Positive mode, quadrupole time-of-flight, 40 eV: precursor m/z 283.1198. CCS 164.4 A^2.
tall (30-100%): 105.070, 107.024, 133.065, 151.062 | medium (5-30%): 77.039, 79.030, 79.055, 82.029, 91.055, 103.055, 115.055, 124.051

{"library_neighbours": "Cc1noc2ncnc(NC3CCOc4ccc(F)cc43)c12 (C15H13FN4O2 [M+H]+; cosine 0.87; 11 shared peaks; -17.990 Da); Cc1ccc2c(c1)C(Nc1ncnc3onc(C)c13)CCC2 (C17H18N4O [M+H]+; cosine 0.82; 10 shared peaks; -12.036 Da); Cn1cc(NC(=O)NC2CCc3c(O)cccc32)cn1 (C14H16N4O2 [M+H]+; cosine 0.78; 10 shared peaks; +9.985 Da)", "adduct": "[M+H]+", "candidate_formulas": "C9H20Cl2N6 (-0.4 ppm), C15H14N4O2 (+3.0 ppm), C14H19ClN2O2 (-3.5 ppm), C11H22O6S (-4.2 ppm), C7H19ClN8S (-5.9 ppm); 27 CHNOPSFCl formulas within 10 ppm", "formula": "C15H14N4O2", "fragments": "151.062 C6H7N4O+, 133.065 C9H9O+, 115.055 C9H7+, 105.070 C8H9+, 103.055 C8H7+, 91.055 C7H7+, 79.055 C6H7+, 77.039 C6H5+", "smiles": "Cc1noc2ncnc(NC3c4ccccc4CC3O)c12"}
